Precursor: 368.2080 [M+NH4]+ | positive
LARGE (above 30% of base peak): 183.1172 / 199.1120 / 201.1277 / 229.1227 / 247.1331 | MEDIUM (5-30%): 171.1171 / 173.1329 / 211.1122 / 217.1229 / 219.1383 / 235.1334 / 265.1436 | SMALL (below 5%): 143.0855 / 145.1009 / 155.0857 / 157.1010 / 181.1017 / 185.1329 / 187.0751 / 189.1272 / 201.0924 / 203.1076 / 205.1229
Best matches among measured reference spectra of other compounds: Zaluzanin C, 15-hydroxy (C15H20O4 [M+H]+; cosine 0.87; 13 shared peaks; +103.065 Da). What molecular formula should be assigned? C19H26O6. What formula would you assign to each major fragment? 247.1331 C15H19O3+, 229.1227 C15H17O2+, 183.1172 C14H15+. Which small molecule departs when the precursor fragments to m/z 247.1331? C4H11NO3. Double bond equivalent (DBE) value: 7. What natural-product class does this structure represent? Terpenoids > Sesquiterpenoids. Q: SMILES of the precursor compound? C(=O)(OC1CC(CO)CCCC(CO)=CC2OC(=O)C(=C)C21)C(=C)C. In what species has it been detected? Sigesbeckia orientalis, Parkinsonia aculeata. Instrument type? Orbitrap ID-X. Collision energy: NCE 15.
